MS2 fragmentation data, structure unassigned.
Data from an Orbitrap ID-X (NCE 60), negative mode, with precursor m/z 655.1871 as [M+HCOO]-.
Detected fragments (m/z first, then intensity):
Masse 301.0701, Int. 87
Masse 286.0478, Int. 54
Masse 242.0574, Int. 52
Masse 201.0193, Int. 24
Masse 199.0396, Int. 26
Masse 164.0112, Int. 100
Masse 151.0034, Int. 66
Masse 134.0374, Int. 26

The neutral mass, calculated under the [M+HCOO]- assumption, is 655.1871 - 44.9982 = 610.1889 Da.
Note: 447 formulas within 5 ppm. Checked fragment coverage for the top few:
C34H36Cl2O6 0.0 ppm, 100%
C31H24F2N8O4 +0.1 ppm, 100%
C22H35N4O14P +0.3 ppm, 100%
C33H36ClO7P +0.3 ppm, 100%
C28H34O15 -1.4 ppm, 100%
Candidate C28H34O15 preferred (-1.4 ppm, RDBE 12); candidates such as C34H36Cl2O6 achieve the same coverage only with more heteroatom kinds.
How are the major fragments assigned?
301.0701 C16H13O6-, loss of C13H22O11
286.0478 C15H10O6-, loss of C14H25O11
242.0574 C14H10O4-, loss of C15H25O13
164.0112 C8H4O4-, loss of C21H31O13
151.0034 C7H3O4-, loss of C22H32O13
Biosynthetic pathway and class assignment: Shikimates and Phenylpropanoids / Flavonoids
Where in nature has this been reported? Citrus reticulata, Citrus deliciosa, Citrus unshiu, Citrus maxima and others
This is hesperidin (C28H34O15): COc1ccc(C2CC(=O)c3c(O)cc(OC4OC(COC5OC(C)C(O)C(O)C5O)C(O)C(O)C4O)cc3O2)cc1O
